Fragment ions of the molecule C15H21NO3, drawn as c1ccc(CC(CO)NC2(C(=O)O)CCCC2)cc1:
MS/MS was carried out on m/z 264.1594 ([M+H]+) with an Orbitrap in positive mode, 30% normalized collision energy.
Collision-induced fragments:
HIGH (over 30%) | 84.0804 [C5H10N+],91.0538 [C7H7+],117.0695 [C9H9+],218.1539 [C14H20NO+]
MID (5 to 30%) | 130.0859 [C6H12NO2+],264.1595 [C15H22NO3+]
LOW (up to 5%) | 105.0696 [C8H9+],200.1430 [C14H18N+],246.1494 [C15H20NO2+]
